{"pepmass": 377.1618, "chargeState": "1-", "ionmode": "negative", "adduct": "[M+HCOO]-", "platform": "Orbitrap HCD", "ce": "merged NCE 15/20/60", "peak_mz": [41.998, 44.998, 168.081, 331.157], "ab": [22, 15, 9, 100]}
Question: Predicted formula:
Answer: C20H20N4O
Question: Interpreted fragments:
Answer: 331.157 C20H19N4O-, 168.081 C12H10N-, 41.998 CNO-
Question: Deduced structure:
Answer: O=C(NC1CCc2nc[nH]c2C1)c1cc(C2CC2)nc2ccccc12
